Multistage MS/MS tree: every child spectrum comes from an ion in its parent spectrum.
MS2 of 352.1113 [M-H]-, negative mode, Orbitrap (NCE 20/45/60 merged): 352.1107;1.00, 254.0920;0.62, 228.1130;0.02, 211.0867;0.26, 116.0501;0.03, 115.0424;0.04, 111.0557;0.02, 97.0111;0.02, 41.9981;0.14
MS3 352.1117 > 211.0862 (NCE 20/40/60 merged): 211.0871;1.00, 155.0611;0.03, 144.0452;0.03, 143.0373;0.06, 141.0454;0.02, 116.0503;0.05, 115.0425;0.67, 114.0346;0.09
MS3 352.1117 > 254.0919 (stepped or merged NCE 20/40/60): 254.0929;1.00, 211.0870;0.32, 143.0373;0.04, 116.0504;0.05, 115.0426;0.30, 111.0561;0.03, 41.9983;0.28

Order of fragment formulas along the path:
C19H18N3O2S- -(C6H7NOS)-> C13H11N2O-
C19H18N3O2S- -(C5H6S)-> C14H12N3O2-
{"formula": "C19H19N3O2S", "smiles": "O=C(Cc1ccsc1)NC1CCN(C(=O)c2ccc3cc[nH]c3c2)C1"}
